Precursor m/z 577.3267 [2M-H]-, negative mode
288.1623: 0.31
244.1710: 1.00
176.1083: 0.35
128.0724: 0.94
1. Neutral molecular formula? C17H23NO3
2. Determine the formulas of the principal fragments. 288.1623 C17H22NO3-; 244.1710 C16H22NO-; 176.1083 C11H14NO-; 128.0724 C6H10NO2-
3. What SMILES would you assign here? Cc1cc(C)cc(CCC(=O)N2CCCC(C(=O)O)C2)c1
4. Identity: 1-[3-(3,5-dimethylphenyl)propanoyl]piperidine-3-carboxylic acid
5. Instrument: Bruker timsTOF Pro 2
6. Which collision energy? 60 eV
7. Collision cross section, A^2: 240.3
